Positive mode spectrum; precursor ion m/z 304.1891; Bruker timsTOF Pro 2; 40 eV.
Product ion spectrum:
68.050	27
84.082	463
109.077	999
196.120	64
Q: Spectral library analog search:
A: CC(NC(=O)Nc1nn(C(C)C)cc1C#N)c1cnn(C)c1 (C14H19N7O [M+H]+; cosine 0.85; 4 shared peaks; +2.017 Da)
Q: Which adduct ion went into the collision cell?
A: [M+H]+
Q: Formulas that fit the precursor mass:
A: C13H25F4NO2 (-1.1 ppm), C14H21N7O (+3.5 ppm), C18H25NO3 (-5.3 ppm), C19H23F2N (+6.5 ppm); 15 CHNOPSFCl formulas within 10 ppm
Q: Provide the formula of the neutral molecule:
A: C14H21N7O
Q: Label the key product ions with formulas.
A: 196.120 C8H14N5O+; 109.077 C6H9N2+; 84.082 C5H10N+
Q: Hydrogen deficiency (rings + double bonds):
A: 8
Q: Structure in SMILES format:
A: Cc1n[nH]c(C)c1CN1CCCC(n2cnc(C(N)=O)n2)C1
